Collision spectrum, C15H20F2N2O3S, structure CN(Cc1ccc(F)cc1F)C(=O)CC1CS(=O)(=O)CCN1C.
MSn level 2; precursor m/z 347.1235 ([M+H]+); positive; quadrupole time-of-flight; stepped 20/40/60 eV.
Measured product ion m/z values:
>30%: 148.043,347.124
5-30%: 82.065,127.036,150.040,200.089
<5%: 83.073,84.081,120.012
Collision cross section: 178.8
